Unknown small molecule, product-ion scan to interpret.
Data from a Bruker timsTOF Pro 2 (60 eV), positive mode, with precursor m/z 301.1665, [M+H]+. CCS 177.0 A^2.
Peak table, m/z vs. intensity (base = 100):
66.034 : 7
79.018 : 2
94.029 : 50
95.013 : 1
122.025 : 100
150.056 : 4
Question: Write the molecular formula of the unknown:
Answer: C16H20N4O2
Question: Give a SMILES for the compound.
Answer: CCOc1ccc(C(=O)N2CCCC(n3ccnc3)C2)cn1
